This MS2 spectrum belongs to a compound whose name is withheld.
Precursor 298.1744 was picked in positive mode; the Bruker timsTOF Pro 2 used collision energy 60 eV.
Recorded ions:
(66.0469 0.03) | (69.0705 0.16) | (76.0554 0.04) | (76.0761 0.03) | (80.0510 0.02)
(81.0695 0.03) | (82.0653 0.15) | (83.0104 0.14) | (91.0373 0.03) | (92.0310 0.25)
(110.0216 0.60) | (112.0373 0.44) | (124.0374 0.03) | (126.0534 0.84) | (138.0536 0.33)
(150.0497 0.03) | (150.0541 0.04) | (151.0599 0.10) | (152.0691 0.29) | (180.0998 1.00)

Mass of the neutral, [M+H]+ basis: 298.1744 - 1.0073 = 297.1671 Da
Taking C12H22F3N3O2 from the 16 candidates at 10 ppm (+2.4 ppm error, RDBE 2).
The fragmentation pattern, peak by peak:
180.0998 C8H13F3N+, loss of C4H10N2O2
138.0536 C5H7F3N+, loss of C7H16N2O2
126.0534 C4H7F3N+, loss of C8H16N2O2
112.0373 C3H5F3N+, loss of C9H18N2O2
110.0216 C3H3F3N+, loss of C9H20N2O2
Likely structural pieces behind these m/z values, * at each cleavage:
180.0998 *CC1CCN(CC(F)(F)F)CC1
Formula C12H22F3N3O2 - structure CC(CO)NC(=O)NCC1CCN(CC(F)(F)F)CC1.
